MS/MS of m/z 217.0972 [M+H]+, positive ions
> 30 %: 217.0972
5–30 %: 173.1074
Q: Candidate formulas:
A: C12H12N2O2 (+0.2 ppm), C9H16ClF3 (+3.1 ppm), C7H13ClN6 (+4.2 ppm); 4 CHNOPSFCl formulas within 5 ppm
Q: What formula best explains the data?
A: C12H12N2O2
Q: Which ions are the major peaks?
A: 173.1074 C11H13N2+
Q: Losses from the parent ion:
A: CO2 (carbon dioxide) to 173.1074
Q: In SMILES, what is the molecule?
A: Cc1cccc(-n2ncc(C(=O)O)c2C)c1
Q: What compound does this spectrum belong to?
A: 5-methyl-1-(3-methylphenyl)-1H-pyrazole-4-carboxylic acid
Q: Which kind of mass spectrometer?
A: Orbitrap ID-X
Q: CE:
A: 20% (normalized)
